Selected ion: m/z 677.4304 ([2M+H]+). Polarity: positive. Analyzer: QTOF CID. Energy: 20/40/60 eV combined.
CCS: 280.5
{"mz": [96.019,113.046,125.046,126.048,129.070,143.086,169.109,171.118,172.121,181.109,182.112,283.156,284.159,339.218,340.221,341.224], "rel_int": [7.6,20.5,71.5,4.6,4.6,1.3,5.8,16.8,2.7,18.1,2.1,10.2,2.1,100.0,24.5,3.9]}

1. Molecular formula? C20H26N4O
2. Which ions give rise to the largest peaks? 339.218 C20H27N4O+, 181.109 C8H13N4O+, 125.046 C4H5N4O+
3. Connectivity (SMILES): c1cccc(C2N(C(=O)c3ncn(C(C)(C)C)n3)CC23CCCC3)c1
